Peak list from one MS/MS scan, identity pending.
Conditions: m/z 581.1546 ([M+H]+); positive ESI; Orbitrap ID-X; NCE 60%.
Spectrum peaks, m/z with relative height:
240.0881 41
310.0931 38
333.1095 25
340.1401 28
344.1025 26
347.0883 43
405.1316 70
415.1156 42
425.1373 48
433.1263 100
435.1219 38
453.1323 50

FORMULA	C23H26FN6O9P
SMILES	COc1cc(Nc2ncc(F)c(Nc3ccc4c(n3)N(COP(=O)(O)O)C(=O)C(C)(C)O4)n2)cc(OC)c1OC
NAME	Fostamatinib
